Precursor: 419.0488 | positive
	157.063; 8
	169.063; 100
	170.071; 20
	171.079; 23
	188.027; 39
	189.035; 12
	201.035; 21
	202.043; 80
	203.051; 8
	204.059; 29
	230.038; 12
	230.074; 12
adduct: [M+H]+
neutral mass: 418.0422
candidate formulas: C15H14ClF2N4O4P (+1.4 ppm), C19H16Cl2N4OS (-1.6 ppm), C14H11Cl2F3N8 (-4.9 ppm); 159 CHNOPSFCl formulas within 5 ppm
formula: C19H16Cl2N4OS
fragments: 204.059 C10H10N3S+; 202.043 C10H8N3S+; 188.027 C9H6N3S+; 171.079 C10H9N3+; 169.063 C10H7N3+
rdbe: 13
smiles: N#Cc1cc2c(nc1SCC(=O)Nc1cc(Cl)ccc1Cl)C1CCN2CC1
instrument: Orbitrap ID-X
collision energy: NCE 60%
